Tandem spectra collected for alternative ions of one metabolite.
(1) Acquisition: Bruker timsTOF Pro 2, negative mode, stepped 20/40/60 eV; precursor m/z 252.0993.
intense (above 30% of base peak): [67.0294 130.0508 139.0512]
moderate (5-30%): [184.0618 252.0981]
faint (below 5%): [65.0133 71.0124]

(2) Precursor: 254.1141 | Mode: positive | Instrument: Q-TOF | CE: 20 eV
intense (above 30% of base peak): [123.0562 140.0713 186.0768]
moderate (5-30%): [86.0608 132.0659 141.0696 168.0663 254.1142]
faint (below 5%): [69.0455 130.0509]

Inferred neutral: 253.1066 from 252.0993 as [M-H]-; 253.1068 from 254.1141 as [M+H]+
Top-ranked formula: C11H15N3O4
Label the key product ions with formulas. from the [M+H]+ precursor, 186.0768 C8H12NO4+; 168.0663 C8H10NO3+; 140.0713 C7H10NO2+; 123.0562 C6H7N2O+; 86.0608 C4H8NO+
Give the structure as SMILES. O=C(O)C1COCCN1C(=O)CCn1cccn1
